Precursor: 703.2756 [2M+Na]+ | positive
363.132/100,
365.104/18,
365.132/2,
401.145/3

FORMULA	C19H20N2O4
FRAGMENTS	363.132 C19H20N2NaO4+
RDBE	11
INSTRUMENT	Bruker timsTOF Pro 2
COLLISION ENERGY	stepped 20/40/60 eV
CCS	257.7
